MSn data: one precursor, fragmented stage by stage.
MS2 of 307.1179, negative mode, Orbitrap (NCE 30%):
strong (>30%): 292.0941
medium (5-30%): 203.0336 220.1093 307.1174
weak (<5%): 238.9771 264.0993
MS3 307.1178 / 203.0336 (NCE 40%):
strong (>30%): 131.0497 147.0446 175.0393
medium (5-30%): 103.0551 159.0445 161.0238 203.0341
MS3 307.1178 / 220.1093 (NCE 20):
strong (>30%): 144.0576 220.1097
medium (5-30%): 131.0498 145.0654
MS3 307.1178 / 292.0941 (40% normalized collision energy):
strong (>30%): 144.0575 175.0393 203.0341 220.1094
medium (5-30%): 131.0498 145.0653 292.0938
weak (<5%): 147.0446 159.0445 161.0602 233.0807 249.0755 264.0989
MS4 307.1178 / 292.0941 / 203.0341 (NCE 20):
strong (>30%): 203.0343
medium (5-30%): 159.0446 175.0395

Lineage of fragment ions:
C16H19O6-, minus C5H12O2 gives C11H7O4-
C16H19O6-, minus C3H3O3 gives C13H16O3-
C16H19O6-, minus CH3 gives C15H16O6-, minus C4H9O2 gives C11H7O4-
Question: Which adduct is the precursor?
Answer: [M-H]-
Question: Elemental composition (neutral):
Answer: C16H20O6
Question: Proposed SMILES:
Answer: COCCOCCc1c(C)c2cc(OC)c(O)cc2oc1=O
